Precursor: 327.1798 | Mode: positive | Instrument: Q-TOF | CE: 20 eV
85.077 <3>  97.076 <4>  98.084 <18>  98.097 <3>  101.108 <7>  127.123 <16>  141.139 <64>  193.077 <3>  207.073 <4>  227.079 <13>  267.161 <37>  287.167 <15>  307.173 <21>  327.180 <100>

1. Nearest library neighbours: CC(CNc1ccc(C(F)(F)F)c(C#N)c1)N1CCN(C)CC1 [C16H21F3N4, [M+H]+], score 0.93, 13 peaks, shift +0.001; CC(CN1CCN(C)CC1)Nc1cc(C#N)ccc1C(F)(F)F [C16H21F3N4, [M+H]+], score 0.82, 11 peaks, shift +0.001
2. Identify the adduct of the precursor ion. [M+H]+
3. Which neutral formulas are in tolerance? C11H19FN10O (-0.6 ppm), C13H22F4N4O (-1.4 ppm), C16H21F3N4 (+2.1 ppm), C13H22N6O4 (+7.0 ppm), C13H30N2O3S2 (+8.4 ppm); 31 CHNOPSFCl formulas within 10 ppm
4. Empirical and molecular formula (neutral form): C16H21F3N4
5. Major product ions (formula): 307.173 C16H21F2N4+; 267.161 C16H19N4+; 141.139 C8H17N2+
6. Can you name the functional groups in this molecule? tertiary amine, aniline nitrogen, nitrile, benzene ring, piperazine, trifluoromethyl
7. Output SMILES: CC(CNc1cc(C#N)ccc1C(F)(F)F)N1CCN(C)CC1
